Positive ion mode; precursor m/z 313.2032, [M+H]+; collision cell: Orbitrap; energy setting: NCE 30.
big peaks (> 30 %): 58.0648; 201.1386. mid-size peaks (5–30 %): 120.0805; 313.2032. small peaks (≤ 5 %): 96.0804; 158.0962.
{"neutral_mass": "312.1950", "formula": "C18H24N4O", "smiles": "CC(C)c1noc(CN2CC3CN(c4ccccc4)CC3C2)n1"}
